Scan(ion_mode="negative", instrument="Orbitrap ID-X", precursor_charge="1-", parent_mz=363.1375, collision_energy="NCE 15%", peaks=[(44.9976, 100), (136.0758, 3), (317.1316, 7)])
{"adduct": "[M+HCOO]-", "formula": "C17H22N2O2S", "fragments": "317.1316 C17H21N2O2S-", "smiles": "CCOc1ccc(NC(=O)NCC(C)(C)c2ccsc2)cc1"}
